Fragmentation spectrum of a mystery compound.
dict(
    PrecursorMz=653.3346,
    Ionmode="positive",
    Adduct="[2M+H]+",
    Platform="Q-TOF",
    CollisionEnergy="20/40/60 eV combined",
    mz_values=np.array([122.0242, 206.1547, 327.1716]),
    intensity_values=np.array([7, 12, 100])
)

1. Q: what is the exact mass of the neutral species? 326.1630
2. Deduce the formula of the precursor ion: C38H45N4O6+
3. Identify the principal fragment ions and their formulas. 327.1716 C19H23N2O3+, 206.1547 C13H20NO+, 122.0242 C6H4NO2+
4. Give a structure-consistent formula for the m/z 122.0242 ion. C6H4NO2+
5. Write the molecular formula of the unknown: C19H22N2O3
6. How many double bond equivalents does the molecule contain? 10
7. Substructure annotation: amide; methoxy; benzene ring; pyridine; piperidine
8. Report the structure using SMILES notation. COc1ccc(CC2CCN(C(=O)c3ccc(O)nc3)CC2)cc1
